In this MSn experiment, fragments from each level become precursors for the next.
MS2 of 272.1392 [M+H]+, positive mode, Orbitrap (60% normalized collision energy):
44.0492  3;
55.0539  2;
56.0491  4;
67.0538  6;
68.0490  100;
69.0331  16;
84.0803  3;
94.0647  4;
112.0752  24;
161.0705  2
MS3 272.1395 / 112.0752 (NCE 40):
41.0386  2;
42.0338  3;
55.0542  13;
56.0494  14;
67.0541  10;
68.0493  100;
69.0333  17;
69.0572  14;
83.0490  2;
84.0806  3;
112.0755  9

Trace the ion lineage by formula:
C15H18N3O2+, minus C9H8N2O gives C6H10NO+
{"formula": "C15H17N3O2", "smiles": "O=C(CC1CCNC1)Nc1cccc(-c2cnco2)c1"}
